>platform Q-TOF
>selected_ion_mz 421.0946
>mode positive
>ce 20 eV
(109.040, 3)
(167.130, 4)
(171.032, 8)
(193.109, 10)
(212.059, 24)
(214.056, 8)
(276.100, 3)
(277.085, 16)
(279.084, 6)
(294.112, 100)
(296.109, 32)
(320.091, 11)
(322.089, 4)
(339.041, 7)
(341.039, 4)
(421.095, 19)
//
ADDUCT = [M+H]+
PRECURSOR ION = C18H19Cl2N6O2+
FORMULA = C18H18Cl2N6O2
SMILES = Cn1cc(C2CN(C(=O)c3cc(Cl)c[nH]3)CCN2C(=O)c2cc(Cl)c[nH]2)cn1
NAME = 1,4-bis(4-chloro-1H-pyrrole-2-carbonyl)-2-(1-methyl-1H-pyrazol-4-yl)piperazine
